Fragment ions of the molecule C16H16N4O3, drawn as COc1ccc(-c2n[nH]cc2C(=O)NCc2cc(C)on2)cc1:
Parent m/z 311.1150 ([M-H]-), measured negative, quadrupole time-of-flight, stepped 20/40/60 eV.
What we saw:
mz;RelativeIntensity;annotation
82.030;0.80;C4H4NO-
111.056;0.12;C5H7N2O-
158.048;0.17;C9H6N2O-
173.072;0.07;C10H9N2O-
184.051;0.08;C10H6N3O-
185.036;0.09;C10H5N2O2-
212.047;0.12;C11H6N3O2-
213.055;0.25;
216.077;0.04;C11H10N3O2-
228.078;0.83;C12H10N3O2-
296.091;0.06;C15H12N4O3-
311.116;1.00;C16H15N4O3-
CCS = 180.4
